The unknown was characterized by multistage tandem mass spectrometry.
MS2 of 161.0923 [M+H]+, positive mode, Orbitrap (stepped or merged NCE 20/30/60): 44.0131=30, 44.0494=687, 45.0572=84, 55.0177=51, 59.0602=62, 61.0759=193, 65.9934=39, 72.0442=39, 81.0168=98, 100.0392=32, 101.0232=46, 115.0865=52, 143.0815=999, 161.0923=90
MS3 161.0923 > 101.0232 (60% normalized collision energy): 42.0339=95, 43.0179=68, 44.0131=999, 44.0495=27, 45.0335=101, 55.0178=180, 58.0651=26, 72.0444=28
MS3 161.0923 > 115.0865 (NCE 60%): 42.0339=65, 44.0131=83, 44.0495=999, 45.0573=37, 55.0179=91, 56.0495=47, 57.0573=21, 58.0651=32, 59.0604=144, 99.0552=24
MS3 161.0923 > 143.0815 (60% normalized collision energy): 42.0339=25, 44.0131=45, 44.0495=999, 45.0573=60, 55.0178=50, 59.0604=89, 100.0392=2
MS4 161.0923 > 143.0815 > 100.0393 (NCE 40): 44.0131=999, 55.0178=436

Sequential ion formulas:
C6H13N2O3+ -(C2H8N2)-> C4H5O3+
C6H13N2O3+ -(CH2O2)-> C5H11N2O+
C6H13N2O3+ -(H2O)-> C6H11N2O2+ -(C2H5N)-> C4H6NO2+
Which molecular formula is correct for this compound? C6H12N2O3
Structure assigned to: Daminozide
Assigned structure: CN(C)NC(=O)CCC(=O)O
